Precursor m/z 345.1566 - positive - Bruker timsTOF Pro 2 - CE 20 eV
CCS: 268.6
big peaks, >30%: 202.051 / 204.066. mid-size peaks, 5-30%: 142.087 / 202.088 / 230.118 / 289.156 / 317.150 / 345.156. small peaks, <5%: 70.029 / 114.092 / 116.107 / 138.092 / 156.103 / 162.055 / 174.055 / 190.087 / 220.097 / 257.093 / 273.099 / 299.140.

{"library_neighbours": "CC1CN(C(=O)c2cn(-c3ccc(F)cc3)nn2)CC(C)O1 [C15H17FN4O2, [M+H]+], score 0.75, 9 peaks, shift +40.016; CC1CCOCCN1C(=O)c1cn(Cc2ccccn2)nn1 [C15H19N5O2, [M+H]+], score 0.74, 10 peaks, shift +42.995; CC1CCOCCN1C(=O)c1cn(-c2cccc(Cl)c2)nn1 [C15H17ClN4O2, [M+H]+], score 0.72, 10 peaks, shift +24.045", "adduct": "[M+H]+", "neutral_mass": "344.1485", "formula": "C17H20N4O4", "fragments": "142.087 C7H12NO2+; 116.107 C6H14NO+; 114.092 C6H12NO+; 70.029 C3H4NO+", "smiles": "CCC1CN(C(=O)c2cn(-c3ccc4c(c3)OCCO4)nn2)CCO1", "name": "4-[1-(2,3-dihydro-1,4-benzodioxin-6-yl)-1H-1,2,3-triazole-4-carbonyl]-2-ethylmorpholine"}
